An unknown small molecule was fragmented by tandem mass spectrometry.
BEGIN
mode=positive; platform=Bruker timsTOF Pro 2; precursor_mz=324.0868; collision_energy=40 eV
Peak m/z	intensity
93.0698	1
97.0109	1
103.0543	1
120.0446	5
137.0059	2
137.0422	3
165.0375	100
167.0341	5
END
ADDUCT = [M+H]+
FORMULA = C16H15F2NO2S
NAME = N-[2-(difluoromethoxy)phenyl]-4,5,6,7-tetrahydro-1-benzothiophene-2-carboxamide
SMILES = O=C(Nc1ccccc1OC(F)F)c1cc2c(s1)CCCC2
